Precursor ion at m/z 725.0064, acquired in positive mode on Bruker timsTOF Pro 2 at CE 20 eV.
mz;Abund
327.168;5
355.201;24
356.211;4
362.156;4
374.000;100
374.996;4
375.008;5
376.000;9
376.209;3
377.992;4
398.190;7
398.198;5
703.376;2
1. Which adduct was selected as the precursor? [2M+Na]+
2. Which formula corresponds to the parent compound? C13H15Cl2NO4S
3. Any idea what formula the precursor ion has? C26H30Cl4N2NaO8S2+
